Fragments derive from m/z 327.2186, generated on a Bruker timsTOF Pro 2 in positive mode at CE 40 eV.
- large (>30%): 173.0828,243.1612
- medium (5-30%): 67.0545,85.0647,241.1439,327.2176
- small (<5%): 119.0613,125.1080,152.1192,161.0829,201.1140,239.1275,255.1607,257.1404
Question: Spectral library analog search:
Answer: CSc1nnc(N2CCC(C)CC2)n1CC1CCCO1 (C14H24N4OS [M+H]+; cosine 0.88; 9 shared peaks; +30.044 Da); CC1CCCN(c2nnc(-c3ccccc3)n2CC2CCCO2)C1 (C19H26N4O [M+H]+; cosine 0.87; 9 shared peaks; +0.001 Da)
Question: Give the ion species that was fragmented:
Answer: [M+H]+
Question: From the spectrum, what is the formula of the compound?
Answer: C19H26N4O
Question: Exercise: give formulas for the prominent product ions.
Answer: 243.1612 C14H19N4+; 241.1439 C14H17N4+; 173.0828 C9H9N4+; 85.0647 C5H9O+; 67.0545 C5H7+
Question: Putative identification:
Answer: 3-(3,4-dimethylpyrrolidin-1-yl)-4-{[(2R)-oxolan-2-yl]methyl}-5-phenyl-4H-1,2,4-triazole
Question: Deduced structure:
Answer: CC1CN(c2nnc(-c3ccccc3)n2CC2CCCO2)CC1C
